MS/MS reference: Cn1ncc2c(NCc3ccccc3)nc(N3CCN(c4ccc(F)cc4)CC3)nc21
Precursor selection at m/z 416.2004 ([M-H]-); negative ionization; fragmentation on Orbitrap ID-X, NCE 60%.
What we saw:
**Intermediate (5-30%)** 121.0511 / 146.0462 [C6H4N5-]
**Dominant (30-100%)** 67.0295 / 110.0405 [C6H5FN-] / 135.0357 / 279.1355 [C15H15N6-]
